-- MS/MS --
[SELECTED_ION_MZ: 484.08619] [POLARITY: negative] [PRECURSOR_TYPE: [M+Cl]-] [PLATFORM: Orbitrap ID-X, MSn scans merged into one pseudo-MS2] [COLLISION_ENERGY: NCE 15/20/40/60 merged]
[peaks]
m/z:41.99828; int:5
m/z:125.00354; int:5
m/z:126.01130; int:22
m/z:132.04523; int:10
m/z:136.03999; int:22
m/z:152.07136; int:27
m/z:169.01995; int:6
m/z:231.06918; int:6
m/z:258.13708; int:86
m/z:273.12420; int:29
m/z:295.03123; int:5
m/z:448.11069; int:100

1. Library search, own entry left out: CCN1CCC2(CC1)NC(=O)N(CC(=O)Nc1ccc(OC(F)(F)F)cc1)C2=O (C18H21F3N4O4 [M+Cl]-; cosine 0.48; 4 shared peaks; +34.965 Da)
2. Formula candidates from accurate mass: C25H18F3N3S (-1.3 ppm), C21H24ClN3O4S (-1.8 ppm), C12H23ClF3N9S2 (+2.1 ppm), C21H22Cl2FN5O (-3.9 ppm); 140 CHNOPSFCl formulas within 5 ppm
3. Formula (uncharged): C21H24ClN3O4S
4. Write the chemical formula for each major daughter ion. 448.11069 C21H23ClN3O4S-, 152.07136 C8H10NO2-, 126.01130 C6H5ClN-
5. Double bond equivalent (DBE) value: 11
6. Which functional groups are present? amide; lactam; aniline nitrogen; sulfonamide; benzene ring; aryl chloride
7. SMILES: CCC1CC(C(=O)Nc2ccc(C)c(S(=O)(=O)Nc3ccc(Cl)cc3)c2)CC(=O)N1
